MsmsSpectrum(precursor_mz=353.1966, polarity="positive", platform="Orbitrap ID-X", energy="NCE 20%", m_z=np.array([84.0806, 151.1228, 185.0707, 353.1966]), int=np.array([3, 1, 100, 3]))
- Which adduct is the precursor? [M+H]+
- Calc. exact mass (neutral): 352.1899
- Formulas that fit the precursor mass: C17H28ClF3N2 (0.0 ppm), C10H22F2N10O2 (-0.6 ppm), C20H24N4O2 (-1.7 ppm); 21 CHNOPSFCl formulas within 5 ppm
- Which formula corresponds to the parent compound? C20H24N4O2
- Which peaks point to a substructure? 84.0806 = tetrahydropyridinium (piperidine type)
- Key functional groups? amide; benzene ring; piperidine; pyrazole
- Suggested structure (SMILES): Cc1cnn(-c2ccc(C(=O)N3CCC(NC(=O)C4CC4)CC3)cc2)c1
- Best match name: N-{1-[4-(4-methyl-1H-pyrazol-1-yl)benzoyl]piperidin-4-yl}cyclopropanecarboxamide
